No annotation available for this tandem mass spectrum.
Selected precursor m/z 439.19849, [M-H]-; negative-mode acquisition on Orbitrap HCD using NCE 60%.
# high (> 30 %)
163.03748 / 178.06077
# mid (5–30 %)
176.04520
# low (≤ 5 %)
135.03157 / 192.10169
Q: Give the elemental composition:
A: C23H28N4O5
Q: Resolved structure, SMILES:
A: CCCCOC(=O)c1ccc(NC(=O)c2cc3c(=O)n(C)c(=O)n(C)c3n2CCC)cc1
